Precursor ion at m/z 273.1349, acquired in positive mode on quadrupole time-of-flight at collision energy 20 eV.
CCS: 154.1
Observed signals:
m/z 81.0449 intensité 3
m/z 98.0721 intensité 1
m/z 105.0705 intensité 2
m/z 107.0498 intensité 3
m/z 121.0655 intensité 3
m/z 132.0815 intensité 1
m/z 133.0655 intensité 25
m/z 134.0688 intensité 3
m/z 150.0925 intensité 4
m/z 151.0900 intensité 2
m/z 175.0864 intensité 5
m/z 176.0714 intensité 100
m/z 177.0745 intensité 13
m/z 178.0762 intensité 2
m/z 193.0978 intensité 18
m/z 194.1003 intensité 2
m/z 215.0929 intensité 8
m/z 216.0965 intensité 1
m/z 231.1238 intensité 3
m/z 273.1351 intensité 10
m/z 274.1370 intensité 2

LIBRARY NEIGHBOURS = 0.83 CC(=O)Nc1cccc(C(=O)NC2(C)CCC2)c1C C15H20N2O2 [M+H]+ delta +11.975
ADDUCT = [M+H-CH3OH]+
NEUTRAL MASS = 304.1535
FORMULA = C15H20N4O3
PRECURSOR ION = C14H17N4O2+
SMILES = COCc1ccc(C2CCCN2C(=O)NCc2cc[nH]n2)o1
